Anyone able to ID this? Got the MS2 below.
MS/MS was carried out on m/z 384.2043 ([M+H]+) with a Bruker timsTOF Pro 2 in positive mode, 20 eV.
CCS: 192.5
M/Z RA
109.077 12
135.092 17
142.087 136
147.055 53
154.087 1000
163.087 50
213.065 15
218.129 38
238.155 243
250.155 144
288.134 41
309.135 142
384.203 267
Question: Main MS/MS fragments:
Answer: 250.155 C13H20N3O2+, 238.155 C12H20N3O2+, 154.087 C8H12NO2+
Question: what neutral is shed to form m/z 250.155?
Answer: C7H6N2O
Question: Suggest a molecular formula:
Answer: C20H25N5O3
Question: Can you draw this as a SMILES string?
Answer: c1ccc2nc(NCC3CC(=O)N(CCOC)C3c3cnn(C)c3C)oc2c1
